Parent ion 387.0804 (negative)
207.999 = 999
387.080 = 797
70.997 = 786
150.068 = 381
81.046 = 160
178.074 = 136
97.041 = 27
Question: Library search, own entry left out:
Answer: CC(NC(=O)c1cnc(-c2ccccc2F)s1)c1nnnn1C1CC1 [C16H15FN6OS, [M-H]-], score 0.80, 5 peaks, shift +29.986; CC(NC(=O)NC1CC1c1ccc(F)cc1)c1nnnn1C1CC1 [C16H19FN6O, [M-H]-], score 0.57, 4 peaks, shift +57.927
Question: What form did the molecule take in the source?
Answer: [M-H]-
Question: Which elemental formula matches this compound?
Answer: C17H17ClN6OS
Question: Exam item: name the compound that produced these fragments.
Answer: 2-(4-chlorophenyl)-N-[1-(1-cyclopropyl-1H-1,2,3,4-tetrazol-5-yl)ethyl]-4-methyl-1,3-thiazole-5-carboxamide
Question: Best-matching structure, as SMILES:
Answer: Cc1nc(-c2ccc(Cl)cc2)sc1C(=O)NC(C)c1nnnn1C1CC1
Question: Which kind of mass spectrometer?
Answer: Bruker timsTOF Pro 2
Question: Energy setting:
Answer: stepped 20/40/60 eV
Question: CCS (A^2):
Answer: 195.3
